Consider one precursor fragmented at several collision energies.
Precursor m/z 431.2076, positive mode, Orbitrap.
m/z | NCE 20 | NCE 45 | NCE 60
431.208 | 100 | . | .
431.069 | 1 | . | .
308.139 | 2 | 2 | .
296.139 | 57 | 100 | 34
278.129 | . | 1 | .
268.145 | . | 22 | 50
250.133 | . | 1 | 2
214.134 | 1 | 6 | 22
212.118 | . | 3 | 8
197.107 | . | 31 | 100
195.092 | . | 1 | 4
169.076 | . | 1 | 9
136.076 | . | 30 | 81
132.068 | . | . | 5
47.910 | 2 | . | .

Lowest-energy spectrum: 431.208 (C25H27N4O3+) on top. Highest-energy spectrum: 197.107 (C13H13N2+) on top.
ADDUCT: [M+H]+
FRAGMENTS: 296.139 C17H18N3O2+; 268.145 C16H18N3O+; 214.134 C13H16N3+; 197.107 C13H13N2+; 136.076 C8H10NO+
FORMULA: C25H26N4O3
SMILES: C1CN(C(=O)C2CC(=O)N(c3cccc(OC)c3)C2)CCC1c1ccc2cccnc2n1
